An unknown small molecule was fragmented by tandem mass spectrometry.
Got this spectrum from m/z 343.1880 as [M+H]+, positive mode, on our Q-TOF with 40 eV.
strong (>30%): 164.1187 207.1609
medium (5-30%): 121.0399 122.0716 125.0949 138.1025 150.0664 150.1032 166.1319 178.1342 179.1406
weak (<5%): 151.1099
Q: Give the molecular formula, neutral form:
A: C17H22N6O2
Q: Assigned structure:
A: CC(C)c1nnc2n1CC(CNCc1nc(-c3ccco3)no1)CC2
